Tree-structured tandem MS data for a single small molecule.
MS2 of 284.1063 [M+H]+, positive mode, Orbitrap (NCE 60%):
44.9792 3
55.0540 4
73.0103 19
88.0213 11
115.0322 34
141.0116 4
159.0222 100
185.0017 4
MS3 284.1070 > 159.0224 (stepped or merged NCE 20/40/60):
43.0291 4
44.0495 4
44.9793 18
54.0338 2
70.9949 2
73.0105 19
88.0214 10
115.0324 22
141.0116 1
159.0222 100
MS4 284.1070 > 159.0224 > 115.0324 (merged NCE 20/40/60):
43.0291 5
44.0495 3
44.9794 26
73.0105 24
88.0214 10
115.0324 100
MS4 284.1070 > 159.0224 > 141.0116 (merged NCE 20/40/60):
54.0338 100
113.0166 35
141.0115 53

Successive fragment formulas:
C12H18N3O3S+ -(C7H11NO)-> C5H7N2O2S+ -(CO2)-> C4H7N2S+
C12H18N3O3S+ -(C7H11NO)-> C5H7N2O2S+ -(H2O)-> C5H5N2OS+
Formula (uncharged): C12H17N3O3S. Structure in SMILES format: CCOC(=O)c1sc(NC(=O)NCC2CC2)nc1C.
